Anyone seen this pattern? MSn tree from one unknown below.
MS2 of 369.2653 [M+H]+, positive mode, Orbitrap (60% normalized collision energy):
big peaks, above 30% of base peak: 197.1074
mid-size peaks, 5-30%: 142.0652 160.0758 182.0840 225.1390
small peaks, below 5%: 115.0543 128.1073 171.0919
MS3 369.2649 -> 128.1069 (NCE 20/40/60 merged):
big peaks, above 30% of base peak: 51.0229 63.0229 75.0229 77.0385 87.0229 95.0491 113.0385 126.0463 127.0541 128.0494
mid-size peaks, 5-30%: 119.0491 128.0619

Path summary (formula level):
C22H33N4O+ -(C15H19N3)-> C7H14NO+
Question: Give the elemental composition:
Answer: C22H32N4O
Question: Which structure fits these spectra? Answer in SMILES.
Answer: OC(CNCc1cc2ccccc2nc1N1CCCCC1)CN1CCCC1
